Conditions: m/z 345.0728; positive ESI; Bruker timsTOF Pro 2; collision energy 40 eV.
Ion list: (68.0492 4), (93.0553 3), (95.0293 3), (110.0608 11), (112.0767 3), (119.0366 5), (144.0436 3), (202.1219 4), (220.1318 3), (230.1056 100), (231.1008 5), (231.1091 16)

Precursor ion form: [M+H]+. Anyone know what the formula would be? C14H14F2N2O4S. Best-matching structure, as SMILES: Cc1noc(C)c1CC(=O)Nc1ccc(S(=O)(=O)C(F)F)cc1.
